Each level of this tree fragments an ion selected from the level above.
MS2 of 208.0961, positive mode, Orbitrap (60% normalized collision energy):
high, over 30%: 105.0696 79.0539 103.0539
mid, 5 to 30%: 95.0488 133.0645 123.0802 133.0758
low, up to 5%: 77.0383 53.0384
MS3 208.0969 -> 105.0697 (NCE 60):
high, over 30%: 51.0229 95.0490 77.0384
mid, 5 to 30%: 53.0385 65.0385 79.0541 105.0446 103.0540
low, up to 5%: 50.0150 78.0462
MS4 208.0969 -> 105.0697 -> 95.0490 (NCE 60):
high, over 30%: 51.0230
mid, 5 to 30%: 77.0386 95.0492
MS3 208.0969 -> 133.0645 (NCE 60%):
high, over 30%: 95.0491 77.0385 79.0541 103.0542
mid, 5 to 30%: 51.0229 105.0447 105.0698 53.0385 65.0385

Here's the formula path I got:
C11H14NO3+ -(C3H5NO3)-> C8H9+
C11H14NO3+ -(C2H5NO2)-> C9H9O+
{"adduct": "[M+H]+", "formula": "C11H13NO3", "smiles": "Cc1ccc(C(=O)NCC(=O)O)cc1C", "name": "3,4-Dimethylhippuric acid"}
